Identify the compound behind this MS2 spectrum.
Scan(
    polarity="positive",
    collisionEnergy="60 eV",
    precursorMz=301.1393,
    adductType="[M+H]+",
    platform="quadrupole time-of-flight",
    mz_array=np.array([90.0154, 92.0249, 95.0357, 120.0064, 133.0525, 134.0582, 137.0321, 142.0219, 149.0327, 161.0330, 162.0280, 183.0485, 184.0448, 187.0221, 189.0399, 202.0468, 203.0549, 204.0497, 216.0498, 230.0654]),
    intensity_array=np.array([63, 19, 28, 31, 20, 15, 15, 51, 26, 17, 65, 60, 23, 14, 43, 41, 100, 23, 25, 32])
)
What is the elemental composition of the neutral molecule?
C12H15F3N6
Any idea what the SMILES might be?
CCN1CCN(c2cc(C(F)(F)F)nc3ncnn23)CC1
